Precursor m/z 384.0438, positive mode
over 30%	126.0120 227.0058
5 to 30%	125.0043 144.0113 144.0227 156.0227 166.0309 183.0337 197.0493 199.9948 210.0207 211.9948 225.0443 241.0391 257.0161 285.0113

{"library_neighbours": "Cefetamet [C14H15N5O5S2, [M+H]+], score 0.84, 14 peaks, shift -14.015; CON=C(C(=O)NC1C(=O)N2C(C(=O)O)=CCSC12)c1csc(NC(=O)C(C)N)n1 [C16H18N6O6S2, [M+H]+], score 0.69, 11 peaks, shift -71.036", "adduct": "[M+H]+", "formula": "C13H13N5O5S2", "fragments": "227.0058 C7H7N4OS2+, 144.0227 C4H6N3OS+, 126.0120 C4H4N3S+", "groups": "carboxylic acid, amide, lactam, thioether, thiazole", "smiles": "CON=C(C(=O)NC1C(=O)N2C(C(=O)O)=CCSC12)c1csc(N)n1", "name": "ceftizoxime", "instrument": "Orbitrap ID-X", "collision_energy": "NCE 30%"}
